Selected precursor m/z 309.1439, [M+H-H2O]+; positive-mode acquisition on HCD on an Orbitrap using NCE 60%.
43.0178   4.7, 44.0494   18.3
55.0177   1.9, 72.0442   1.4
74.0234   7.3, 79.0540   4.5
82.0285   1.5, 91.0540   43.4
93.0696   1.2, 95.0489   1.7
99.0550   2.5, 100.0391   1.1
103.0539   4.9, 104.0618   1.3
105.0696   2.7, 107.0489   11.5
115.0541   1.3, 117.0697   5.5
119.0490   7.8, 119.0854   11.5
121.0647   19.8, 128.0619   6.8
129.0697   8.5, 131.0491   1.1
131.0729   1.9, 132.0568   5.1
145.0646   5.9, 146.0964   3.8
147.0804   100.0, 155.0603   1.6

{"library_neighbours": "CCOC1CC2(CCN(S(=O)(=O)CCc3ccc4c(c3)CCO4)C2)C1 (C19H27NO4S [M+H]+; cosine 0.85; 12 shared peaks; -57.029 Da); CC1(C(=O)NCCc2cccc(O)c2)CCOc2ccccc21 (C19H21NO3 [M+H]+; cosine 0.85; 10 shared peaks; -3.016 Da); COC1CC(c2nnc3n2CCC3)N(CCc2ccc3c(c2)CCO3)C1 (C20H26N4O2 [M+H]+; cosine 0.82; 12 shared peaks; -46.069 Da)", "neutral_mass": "326.1478", "formula": "C15H22N2O6", "groups": "carboxylic acid, amide, ketone, alcohol, primary amine", "smiles": "CC(NC(=O)C(N)CC(O)C(=O)O)C(O)C12CC1CC=CC2=O"}
